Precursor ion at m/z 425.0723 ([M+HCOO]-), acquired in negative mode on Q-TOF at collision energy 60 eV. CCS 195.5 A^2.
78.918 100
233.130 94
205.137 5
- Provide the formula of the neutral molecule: C17H21BrN2O3
- Which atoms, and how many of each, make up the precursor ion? C18H22BrN2O5-
- Annotated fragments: 233.130 C13H17N2O2-, 78.918 Br-
- Deduced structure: O=C(CNC(=O)c1ccc(Br)o1)NC12CC3CC(CC(C3)C1)C2
